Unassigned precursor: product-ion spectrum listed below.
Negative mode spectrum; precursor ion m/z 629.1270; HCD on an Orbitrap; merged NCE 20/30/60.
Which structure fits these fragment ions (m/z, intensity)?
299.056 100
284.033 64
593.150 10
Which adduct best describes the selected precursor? [M+Cl]-
Formula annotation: C27H30O15
Identity: 3'-Methoxyapiin
Connectivity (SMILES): COc1cc(-c2cc(=O)c3c(O)cc(OC4OC(CO)C(O)C(O)C4OC4OCC(O)(CO)C4O)cc3o2)ccc1O
Which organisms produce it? Apium graveolens
